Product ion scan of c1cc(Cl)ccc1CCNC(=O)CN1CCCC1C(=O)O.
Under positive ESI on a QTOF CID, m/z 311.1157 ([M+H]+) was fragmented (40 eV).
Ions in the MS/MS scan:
[
70.0654(77) C4H8N+
82.0654(629) C5H8N+
84.0817(54) C5H10N+
100.0761(1000) C5H10NO+
128.0713(904) C6H10NO2+
139.0315(92) C8H8Cl+
208.0898(52)
265.1110(271) C14H18ClN2O+
]
